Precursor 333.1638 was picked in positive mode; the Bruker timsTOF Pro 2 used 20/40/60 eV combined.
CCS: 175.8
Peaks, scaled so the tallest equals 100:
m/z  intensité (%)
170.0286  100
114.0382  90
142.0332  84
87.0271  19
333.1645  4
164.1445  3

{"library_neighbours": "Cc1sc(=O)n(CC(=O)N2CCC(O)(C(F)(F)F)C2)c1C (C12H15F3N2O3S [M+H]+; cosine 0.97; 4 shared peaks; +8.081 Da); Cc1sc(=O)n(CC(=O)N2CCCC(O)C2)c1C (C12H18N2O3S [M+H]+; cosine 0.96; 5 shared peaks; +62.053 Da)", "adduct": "[M+H]+", "neutral_mass": "332.1558", "formula": "C18H24N2O2S", "precursor_ion": "C18H25N2O2S+", "fragments": "170.0286 C7H8NO2S+, 142.0332 C6H8NOS+, 114.0382 C5H8NS+", "smiles": "Cc1ccc(C)c(N(C(=O)Cn2c(C)c(C)sc2=O)C(C)C)c1"}
